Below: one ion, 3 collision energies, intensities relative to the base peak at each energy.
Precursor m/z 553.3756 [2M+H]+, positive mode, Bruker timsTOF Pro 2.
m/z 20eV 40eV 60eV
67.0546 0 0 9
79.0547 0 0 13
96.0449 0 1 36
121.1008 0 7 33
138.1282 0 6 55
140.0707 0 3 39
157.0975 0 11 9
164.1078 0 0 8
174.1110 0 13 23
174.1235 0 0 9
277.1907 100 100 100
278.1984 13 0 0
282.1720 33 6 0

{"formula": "C16H24N2O2", "smiles": "N1CC(CC(=O)NCC2CC3C=CC2CC3)CCC1=O"}
